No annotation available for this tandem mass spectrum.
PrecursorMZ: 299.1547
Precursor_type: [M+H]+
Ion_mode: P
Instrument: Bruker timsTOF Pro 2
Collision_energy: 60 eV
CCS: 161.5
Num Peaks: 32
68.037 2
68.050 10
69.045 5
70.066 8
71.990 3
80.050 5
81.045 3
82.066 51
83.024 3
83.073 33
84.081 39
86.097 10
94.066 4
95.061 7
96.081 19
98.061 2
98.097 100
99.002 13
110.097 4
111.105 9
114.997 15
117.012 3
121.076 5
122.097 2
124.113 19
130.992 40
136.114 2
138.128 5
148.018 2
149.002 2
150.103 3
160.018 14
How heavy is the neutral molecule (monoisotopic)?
298.1463
Which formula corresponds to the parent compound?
C13H22N4O2S
Structure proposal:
O=S(=O)(c1ncc[nH]1)N1CCCC1CN1CCCCC1
